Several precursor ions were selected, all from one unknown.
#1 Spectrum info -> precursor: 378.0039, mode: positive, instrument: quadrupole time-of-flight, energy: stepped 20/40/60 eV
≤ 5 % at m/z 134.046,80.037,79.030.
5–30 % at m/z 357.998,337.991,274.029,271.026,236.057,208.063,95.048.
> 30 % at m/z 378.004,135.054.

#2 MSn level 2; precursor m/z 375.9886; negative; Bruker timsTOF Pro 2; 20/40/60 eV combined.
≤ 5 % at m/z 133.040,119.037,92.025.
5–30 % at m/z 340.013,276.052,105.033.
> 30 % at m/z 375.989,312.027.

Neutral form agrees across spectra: 376.9966 from 378.0039 as [M+H]+; 376.9959 from 375.9886 as [M-H]-.
{"formula": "C12H7ClF3N5O2S", "fragments": "from the [M-H]- precursor, 340.013 C12H5F3N5O2S-; 119.037 C5H3N4-", "smiles": "O=S(=O)(Nc1nc2ncccn2n1)c1c(Cl)cccc1C(F)(F)F"}
